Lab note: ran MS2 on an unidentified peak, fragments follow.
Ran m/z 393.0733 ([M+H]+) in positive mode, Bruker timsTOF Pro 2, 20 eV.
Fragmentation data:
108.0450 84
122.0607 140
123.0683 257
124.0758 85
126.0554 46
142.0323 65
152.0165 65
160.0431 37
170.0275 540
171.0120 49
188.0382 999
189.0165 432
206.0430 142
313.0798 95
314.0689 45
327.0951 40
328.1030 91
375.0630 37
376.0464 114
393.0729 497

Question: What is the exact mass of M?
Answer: 392.0654
Question: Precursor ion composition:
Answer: C15H16F3N2O5S+
Question: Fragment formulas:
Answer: 376.0464 C15H13F3NO5S+, 313.0798 C14H12F3N2O3+, 170.0275 C7H8NO2S+, 124.0758 C7H10NO+, 123.0683 C7H9NO+
Question: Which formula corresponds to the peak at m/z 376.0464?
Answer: C15H13F3NO5S+
Question: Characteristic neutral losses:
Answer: H3N (ammonia) to 376.0464
Question: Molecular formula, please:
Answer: C15H15F3N2O5S
Question: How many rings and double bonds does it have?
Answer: 8
Question: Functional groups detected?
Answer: amide; sulfone; phenol; benzene ring; trifluoromethyl
Question: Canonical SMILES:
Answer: NC(=O)C1CCS(=O)(=O)C12CN(C(=O)c1ccc(C(F)(F)F)c(O)c1)C2
